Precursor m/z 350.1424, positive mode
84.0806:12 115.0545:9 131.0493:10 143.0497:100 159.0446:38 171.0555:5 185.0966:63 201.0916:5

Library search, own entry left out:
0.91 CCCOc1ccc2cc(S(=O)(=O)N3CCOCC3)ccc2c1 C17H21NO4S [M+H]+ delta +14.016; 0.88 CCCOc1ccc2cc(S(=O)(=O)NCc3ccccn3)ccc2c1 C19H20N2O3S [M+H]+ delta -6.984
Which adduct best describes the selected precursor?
[M+H]+
Which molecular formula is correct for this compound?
C18H23NO4S
Interpreted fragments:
185.0966 C13H13O+; 143.0497 C10H7O+; 84.0806 C5H10N+
Annotated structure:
CCCOc1ccc2cc(S(=O)(=O)NCC3CCCO3)ccc2c1
Instrument:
Bruker timsTOF Pro 2
Which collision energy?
40 eV
CCS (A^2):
188.4
